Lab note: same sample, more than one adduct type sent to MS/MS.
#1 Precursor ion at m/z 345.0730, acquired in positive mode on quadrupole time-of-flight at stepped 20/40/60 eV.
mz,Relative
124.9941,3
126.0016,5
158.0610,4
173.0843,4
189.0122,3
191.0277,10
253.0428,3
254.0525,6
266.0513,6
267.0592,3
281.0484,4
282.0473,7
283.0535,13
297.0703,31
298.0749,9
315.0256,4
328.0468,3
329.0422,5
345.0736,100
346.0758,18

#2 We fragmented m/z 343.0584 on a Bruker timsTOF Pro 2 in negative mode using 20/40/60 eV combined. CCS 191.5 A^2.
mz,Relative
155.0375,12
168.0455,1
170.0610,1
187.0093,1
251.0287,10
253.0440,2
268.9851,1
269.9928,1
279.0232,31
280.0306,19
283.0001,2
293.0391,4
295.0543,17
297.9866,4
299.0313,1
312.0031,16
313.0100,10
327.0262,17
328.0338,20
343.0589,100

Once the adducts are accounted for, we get 344.0657 from 345.0730 as [M+H]+; 344.0657 from 343.0584 as [M-H]-.
Question: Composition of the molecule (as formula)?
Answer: C17H16N2O2S2
Question: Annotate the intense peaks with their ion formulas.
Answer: from the [M-H]- precursor, 328.0338 C16H12N2O2S2-, 327.0262 C16H11N2O2S2-, 295.0543 C16H11N2O2S-, 280.0306 C15H8N2O2S-, 279.0232 C15H7N2O2S-
Question: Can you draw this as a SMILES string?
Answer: C(=C(C)c1nc2sccc2c(=O)[nH]1)c1ccc(OC)c(SC)c1
